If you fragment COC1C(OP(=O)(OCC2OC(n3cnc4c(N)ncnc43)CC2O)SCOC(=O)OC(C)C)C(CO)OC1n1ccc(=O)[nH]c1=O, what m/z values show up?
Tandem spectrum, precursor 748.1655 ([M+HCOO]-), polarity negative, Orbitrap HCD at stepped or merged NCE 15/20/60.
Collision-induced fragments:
78.9586	84
96.9691	11
111.0195	22
134.0468	98
312.0491	100
319.0324	17
509.1183	12
552.1237	70
